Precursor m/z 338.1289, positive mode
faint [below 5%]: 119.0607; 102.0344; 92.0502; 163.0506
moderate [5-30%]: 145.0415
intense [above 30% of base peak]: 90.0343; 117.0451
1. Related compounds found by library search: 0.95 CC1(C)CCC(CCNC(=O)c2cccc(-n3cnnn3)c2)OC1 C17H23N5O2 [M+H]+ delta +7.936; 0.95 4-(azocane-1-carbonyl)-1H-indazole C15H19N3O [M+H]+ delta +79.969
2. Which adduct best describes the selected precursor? [M+H]+
3. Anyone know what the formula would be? C14H19N5O3S
4. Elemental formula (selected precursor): C14H20N5O3S+
5. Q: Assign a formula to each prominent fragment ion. 90.0343 C6H4N+
6. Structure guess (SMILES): c1nnnn1-c1cccc(C(=O)NCCS(=O)(=O)C(C)(C)C)c1
7. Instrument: Bruker timsTOF Pro 2
8. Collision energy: 60 eV
9. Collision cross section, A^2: 182.7
